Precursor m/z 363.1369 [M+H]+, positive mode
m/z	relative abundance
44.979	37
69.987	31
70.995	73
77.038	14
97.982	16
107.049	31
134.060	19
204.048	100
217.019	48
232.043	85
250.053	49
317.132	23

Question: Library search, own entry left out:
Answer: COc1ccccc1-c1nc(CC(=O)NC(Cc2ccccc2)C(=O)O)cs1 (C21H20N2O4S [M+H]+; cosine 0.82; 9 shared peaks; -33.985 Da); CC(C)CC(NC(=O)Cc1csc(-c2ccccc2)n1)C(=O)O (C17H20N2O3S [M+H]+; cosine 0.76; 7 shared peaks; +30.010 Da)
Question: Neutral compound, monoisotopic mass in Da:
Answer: 362.1300
Question: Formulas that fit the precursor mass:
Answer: C18H22N2O4S (-1.1 ppm), C13H25F3N2O2S2 (-3.7 ppm), C19H18N6S (-4.8 ppm); 55 CHNOPSFCl formulas within 5 ppm
Question: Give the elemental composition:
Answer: C18H22N2O4S
Question: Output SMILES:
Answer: COc1ccccc1-c1nc(CC(=O)NC(CC(C)C)C(=O)O)cs1
Question: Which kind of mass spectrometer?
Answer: Orbitrap ID-X, MSn scans merged into one pseudo-MS2
Question: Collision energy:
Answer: merged NCE 20/30/40/60
